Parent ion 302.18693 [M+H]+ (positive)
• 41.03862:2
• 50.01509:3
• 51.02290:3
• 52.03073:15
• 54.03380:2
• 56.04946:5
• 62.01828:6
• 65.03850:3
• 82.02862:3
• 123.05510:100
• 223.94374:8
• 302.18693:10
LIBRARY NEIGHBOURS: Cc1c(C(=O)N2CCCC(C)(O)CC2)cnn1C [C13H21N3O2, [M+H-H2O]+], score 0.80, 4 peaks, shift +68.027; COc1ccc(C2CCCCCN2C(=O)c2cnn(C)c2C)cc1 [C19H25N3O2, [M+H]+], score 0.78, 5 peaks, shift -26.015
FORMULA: C17H23N3O2
PRECURSOR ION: C17H24N3O2+
SMILES: COc1ccc(C(C)(C)C)cc1NC(=O)c1cnn(C)c1C
NAME: N-(5-tert-butyl-2-methoxyphenyl)-1,5-dimethyl-1H-pyrazole-4-carboxamide
INSTRUMENT: Orbitrap ID-X, MSn scans merged into one pseudo-MS2
COLLISION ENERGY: stepped or merged NCE 20/30/40/60
